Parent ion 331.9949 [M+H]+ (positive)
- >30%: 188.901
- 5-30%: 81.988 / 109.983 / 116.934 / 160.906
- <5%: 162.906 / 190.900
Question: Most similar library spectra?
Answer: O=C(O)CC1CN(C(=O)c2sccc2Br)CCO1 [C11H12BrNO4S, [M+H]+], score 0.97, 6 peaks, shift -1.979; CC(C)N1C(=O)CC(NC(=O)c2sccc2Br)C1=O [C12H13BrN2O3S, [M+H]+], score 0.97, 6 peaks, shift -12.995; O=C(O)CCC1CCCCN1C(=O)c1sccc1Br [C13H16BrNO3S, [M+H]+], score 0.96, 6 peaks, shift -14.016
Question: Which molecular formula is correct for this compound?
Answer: C12H14BrNO3S
Question: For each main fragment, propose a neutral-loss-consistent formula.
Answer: 188.901 C5H2BrOS+; 160.906 C4H2BrS+; 109.983 C5H2OS+; 81.988 C4H2S+
Question: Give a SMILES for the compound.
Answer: CC(CN(C(=O)c1sccc1Br)C1CC1)C(=O)O
Question: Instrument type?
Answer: Bruker timsTOF Pro 2
Question: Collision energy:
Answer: 60 eV
Question: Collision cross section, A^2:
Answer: 219.0
